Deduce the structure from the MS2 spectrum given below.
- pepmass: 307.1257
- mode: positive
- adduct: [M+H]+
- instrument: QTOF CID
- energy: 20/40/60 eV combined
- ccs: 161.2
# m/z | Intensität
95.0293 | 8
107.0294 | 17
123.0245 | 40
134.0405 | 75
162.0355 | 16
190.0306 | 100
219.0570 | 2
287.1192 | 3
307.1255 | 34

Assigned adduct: [M+H]+. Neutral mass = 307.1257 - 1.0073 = 306.1184 Da.
Elemental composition C16H16F2N2O2 (+1.4 ppm, RDBE 9), picked from 39 formulas within 10 ppm.
MS2 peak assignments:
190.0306 C10H5FNO2+, loss of C6H12FN
162.0355 C9H5FNO+, loss of C7H12FNO
134.0405 C8H5FN+, loss of C8H12FNO2
95.0293 C6H4F+, loss of C10H13FN2O2
Annotation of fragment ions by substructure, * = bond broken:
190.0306 *C(=O)c1ncoc1-c1ccccc1F
162.0355 *c1ncoc1-c1ccccc1F
95.0293 *c1ccccc1F
The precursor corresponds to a C16H16F2N2O2 species with structure CC1CCN(C(=O)c2ncoc2-c2ccccc2F)CC1F.
